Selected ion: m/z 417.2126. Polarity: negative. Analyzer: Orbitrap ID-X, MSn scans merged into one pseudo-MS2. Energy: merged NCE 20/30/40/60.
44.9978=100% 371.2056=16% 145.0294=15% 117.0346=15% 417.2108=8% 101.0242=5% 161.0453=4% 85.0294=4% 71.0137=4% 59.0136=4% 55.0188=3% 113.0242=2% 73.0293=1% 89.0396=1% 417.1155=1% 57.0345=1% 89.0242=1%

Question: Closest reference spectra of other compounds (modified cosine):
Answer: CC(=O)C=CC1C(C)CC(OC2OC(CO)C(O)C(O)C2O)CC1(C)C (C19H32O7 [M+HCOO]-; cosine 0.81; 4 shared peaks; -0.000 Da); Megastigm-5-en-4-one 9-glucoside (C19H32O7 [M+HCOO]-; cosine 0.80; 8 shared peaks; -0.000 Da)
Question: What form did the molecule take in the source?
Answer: [M+HCOO]-
Question: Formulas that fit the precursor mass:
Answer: C19H32O7 (-1.1 ppm), C12H32N6O5S (-2.9 ppm), C12H29FN6O6 (+3.1 ppm), C20H28N4O3 (-4.7 ppm); 28 CHNOPSFCl formulas within 5 ppm
Question: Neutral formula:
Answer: C19H32O7
Question: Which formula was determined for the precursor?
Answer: C20H33O9-
Question: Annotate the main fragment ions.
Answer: 371.2056 C19H31O7-, 161.0453 C6H9O5-, 101.0242 C4H5O3-, 85.0294 C4H5O2-, 71.0137 C3H3O2-, 59.0136 C2H3O2-, 44.9978 CHO2-
Question: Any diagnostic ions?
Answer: 113.0242 = hexuronic-acid or hexose ring fragment, 59.0136 = acetate or sugar cross-ring ion
Question: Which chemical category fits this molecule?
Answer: Fatty Acyls / Fatty acyl glycosides
Question: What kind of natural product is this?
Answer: Terpenoids > Apocarotenoids > Apocarotenoids(ε-)
Question: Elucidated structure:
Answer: CC1=CC(=O)CC(C)(C)C1CCC(C)OC1OC(CO)C(O)C(O)C1O
Question: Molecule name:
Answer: 3,5,5-Trimethyl-4-[3-(beta-D-glucopyranosyloxy)butyl]-2-cyclohexene-1-one
